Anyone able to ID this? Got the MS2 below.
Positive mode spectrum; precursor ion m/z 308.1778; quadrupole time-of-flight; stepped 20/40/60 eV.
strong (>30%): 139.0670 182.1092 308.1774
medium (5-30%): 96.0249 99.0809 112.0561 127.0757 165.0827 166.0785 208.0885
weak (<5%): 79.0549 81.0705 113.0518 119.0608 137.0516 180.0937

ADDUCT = [M+H]+
PRECURSOR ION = C16H23FN3O2+
FRAGMENTS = 208.0885 C10H11FN3O+; 182.1092 C9H13FN3+; 166.0785 C8H9FN3+; 165.0827 C9H10FN2+; 139.0670 C7H8FN2+; 127.0757 C7H11O2+; 99.0809 C6H11O+; 96.0249 C5H3FN+
FORMULA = C16H22FN3O2
RDBE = 7
SMILES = CC1OCCCC1C(=O)N1CCN(c2ncccc2F)CC1
NAME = 1-(3-fluoropyridin-2-yl)-4-(2-methyloxane-3-carbonyl)piperazine
